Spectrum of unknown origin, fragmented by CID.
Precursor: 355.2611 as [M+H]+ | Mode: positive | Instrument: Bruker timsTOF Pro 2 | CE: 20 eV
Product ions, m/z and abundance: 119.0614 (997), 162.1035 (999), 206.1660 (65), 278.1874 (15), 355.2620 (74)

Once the [M+H]+ adduct is accounted for, M = 355.2611 - 1.0073 = 354.2538 Da.
Of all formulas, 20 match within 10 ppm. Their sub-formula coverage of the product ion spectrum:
C17H31FN6O -1.5 ppm, 100%
C20H30N6 +1.8 ppm, 99%
C17H34N6S -7.7 ppm, 99%
C20H35FN2S +9.4 ppm, 48%
Tie-break: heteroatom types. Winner C20H30N6 (+1.8 ppm, RDBE 9); runner-up C17H31FN6O needs more element kinds.
Product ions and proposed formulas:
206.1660 C12H20N3+, loss of C8H11N3
162.1035 C9H12N3+, loss of C11H19N3
119.0614 C7H7N2+, loss of C13H24N4
Annotation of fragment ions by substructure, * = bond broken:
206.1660 *CC1CCCN(CC)C1c1cnn(C)c1
162.1035 *CN(C)Cc1cc(C#N)n(C)c1
119.0614 *Cc1cc(C#N)n(C)c1
Verdict: C1(c2cnn(C)c2)C(CN(C)Cc2cc(C#N)n(C)c2)CCCN1CC (formula C20H30N6).
